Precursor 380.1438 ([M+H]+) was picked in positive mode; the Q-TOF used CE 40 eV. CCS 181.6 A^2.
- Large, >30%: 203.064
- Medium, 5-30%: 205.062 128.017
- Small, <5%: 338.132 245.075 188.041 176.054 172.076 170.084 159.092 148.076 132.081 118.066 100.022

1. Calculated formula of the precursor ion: C21H22N3O2S+
2. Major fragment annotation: 203.064 C11H11N2S+
3. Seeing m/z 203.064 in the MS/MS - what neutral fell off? C10H11NO2
4. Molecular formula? C21H21N3O2S
5. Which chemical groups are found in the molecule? amide, aniline nitrogen, benzene ring, thiazole
6. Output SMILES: CC(=O)N(c1ccc(C)cc1)c1nc(CN2CCOc3ccccc32)cs1
